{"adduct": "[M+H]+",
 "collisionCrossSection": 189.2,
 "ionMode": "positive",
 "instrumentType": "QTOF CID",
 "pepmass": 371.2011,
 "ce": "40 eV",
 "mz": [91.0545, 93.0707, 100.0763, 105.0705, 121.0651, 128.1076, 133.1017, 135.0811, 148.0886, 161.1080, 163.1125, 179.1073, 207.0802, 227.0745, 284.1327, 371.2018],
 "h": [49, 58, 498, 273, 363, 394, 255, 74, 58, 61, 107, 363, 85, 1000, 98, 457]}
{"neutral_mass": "370.1926", "precursor_ion": "C18H31N2O4S+", "fragments": "227.0745 C11H15O3S+, 128.1076 C7H14NO+, 121.0651 C8H9O+, 105.0705 C8H9+, 100.0763 C5H10NO+", "diagnostic_ions": "100.0763 = methylene-morpholinium, 91.0545 = benzyl/tropylium", "formula": "C18H30N2O4S", "smiles": "COc1cc(C)c(C(C)C)cc1S(=O)(=O)NCCCN1CCOCC1"}
